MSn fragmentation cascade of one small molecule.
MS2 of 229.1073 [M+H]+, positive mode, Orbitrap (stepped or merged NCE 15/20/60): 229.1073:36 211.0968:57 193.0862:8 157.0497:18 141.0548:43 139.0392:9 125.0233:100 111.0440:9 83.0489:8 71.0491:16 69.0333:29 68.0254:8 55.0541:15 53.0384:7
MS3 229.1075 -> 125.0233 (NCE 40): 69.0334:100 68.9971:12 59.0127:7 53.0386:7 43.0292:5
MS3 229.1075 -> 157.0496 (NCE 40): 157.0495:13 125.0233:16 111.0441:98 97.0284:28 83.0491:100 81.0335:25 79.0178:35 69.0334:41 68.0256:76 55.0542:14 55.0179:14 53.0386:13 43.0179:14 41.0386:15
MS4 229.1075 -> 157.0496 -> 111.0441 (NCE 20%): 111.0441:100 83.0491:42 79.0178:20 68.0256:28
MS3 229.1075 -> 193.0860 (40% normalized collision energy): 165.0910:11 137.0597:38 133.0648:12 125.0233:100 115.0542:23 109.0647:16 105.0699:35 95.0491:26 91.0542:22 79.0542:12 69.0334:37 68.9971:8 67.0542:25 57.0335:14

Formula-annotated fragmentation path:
C11H17O5+ -(C5H12O2)-> C6H5O3+
C11H17O5+ -(C4H8O)-> C7H9O4+ -(CH2O2)-> C6H7O2+
C11H17O5+ -(H4O2)-> C11H13O3+
formula: C11H16O5
name: (1'S,2'R)-LL-P880gamma
smiles: C(O)(CCC)C(O)c1cc(OC)cc(=O)o1
